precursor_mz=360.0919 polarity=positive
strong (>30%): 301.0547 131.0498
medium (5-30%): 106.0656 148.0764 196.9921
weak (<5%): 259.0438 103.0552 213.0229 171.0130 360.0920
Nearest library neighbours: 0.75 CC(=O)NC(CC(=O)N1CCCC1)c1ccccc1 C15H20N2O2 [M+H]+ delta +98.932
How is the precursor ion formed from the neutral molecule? [M+H]+
Candidate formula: C18H15ClFN3O2
Product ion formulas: 301.0547 C16H11ClFN2O+, 196.9921 C8H3ClFN2O+, 106.0656 C7H8N+
Deduced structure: CC(=O)NC(Cc1nc(-c2ccc(F)cc2Cl)no1)c1ccccc1
MS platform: Bruker timsTOF Pro 2
CE: 20 eV
Collision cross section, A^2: 182.4
